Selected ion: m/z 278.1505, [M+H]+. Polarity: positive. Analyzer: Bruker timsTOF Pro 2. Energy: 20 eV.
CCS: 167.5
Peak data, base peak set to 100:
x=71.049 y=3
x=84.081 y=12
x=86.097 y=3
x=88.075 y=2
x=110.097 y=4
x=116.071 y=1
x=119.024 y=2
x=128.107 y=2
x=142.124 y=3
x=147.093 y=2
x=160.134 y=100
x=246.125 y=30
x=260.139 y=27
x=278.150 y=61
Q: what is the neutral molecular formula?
C14H19N3O3
Substructure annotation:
amide, methoxy, nitrile, morpholine
Annotation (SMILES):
COCC1CN(C(=O)c2cc(C#N)c[nH]2)CC(C)(C)O1
Identify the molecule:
5-[6-(methoxymethyl)-2,2-dimethylmorpholine-4-carbonyl]-1H-pyrrole-3-carbonitrile
